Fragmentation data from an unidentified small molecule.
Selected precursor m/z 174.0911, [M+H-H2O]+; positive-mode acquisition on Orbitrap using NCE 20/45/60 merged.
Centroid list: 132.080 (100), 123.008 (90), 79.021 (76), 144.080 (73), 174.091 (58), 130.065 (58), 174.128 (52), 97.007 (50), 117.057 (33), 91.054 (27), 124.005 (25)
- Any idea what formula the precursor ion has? C11H12NO+
- State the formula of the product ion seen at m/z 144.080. C10H10N+
- Elemental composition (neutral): C11H13NO2
- Ring/double-bond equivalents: 6
- Structure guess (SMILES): CN1CC(CC(=O)O)c2ccccc21
